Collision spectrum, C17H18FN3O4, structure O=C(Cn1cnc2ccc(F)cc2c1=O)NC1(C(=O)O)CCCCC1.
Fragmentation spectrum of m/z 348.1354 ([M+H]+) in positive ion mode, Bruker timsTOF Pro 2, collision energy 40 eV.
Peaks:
peak_list = [(81.0700, 12, "C6H9+"), (86.0235, 4, "C3H4NO2+"), (95.0859, 5, "C7H11+"), (98.0973, 25, "C6H12N+"), (102.0189, 3, "C3H4NO3+"), (108.0815, 5), (110.0972, 4, "C7H12N+"), (112.0395, 6, "C5H6NO2+"), (126.0921, 11, "C7H12NO+"), (138.0918, 6, "C8H12NO+"), (147.0357, 14, "C8H4FN2+"), (148.0202, 3, "C8H3FNO+"), (165.0465, 100, "C8H6FN2O+"), (166.0870, 5), (177.0464, 63, "C9H6FN2O+"), (205.0413, 24, "C10H6FN2O2+"), (222.0678, 26, "C10H9FN3O2+"), (223.0524, 9), (302.1305, 16, "C16H17FN3O2+"), (348.1346, 4, "C17H19FN3O4+")]
Ion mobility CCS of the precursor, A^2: 182.2
